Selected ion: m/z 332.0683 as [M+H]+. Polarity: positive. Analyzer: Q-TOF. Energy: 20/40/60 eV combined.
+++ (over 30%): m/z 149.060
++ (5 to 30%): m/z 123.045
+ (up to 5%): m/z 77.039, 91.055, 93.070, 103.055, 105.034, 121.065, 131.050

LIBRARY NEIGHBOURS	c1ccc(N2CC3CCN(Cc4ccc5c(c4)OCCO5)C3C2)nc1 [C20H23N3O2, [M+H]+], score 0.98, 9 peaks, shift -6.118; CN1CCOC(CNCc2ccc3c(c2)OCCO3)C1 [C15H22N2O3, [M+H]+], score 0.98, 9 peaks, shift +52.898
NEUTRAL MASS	331.0602
CANDIDATE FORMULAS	C9H16Cl2FN5O3 (-1.2 ppm), C13H12F3N3O2S (+2.4 ppm), C18H15ClFNS (+3.8 ppm), C15H13N3O4S (-5.0 ppm), C23H9NO2 (-7.0 ppm); 86 CHNOPSFCl formulas within 10 ppm
FORMULA	C13H12F3N3O2S
PRECURSOR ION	C13H13F3N3O2S+
FRAGMENTS	149.060 C9H9O2+, 123.045 C7H7O2+, 121.065 C8H9O+
SMILES	FC(F)(F)Cc1nnc(NCc2ccc3c(c2)OCCO3)s1
NAME	N-[(2,3-dihydro-1,4-benzodioxin-6-yl)methyl]-5-(2,2,2-trifluoroethyl)-1,3,4-thiadiazol-2-amine
